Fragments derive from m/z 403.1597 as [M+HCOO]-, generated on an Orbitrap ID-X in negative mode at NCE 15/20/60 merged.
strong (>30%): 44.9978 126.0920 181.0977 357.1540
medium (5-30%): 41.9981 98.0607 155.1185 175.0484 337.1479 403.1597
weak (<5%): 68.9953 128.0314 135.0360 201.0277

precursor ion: C17H22F3N4O4-
fragments: 357.1540 C16H20F3N4O2-; 181.0977 C9H13N2O2-; 126.0920 C7H12NO-
diagnostic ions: 41.9981 = cyanate
formula: C16H21F3N4O2
rdbe: 7
groups: amide, urea, pyridine, trifluoromethyl
smiles: CCNC(=O)C1(CNC(=O)NCc2cnccc2C(F)(F)F)CCC1
name: N-ethyl-1-{[({[4-(trifluoromethyl)pyridin-3-yl]methyl}carbamoyl)amino]methyl}cyclobutane-1-carboxamide
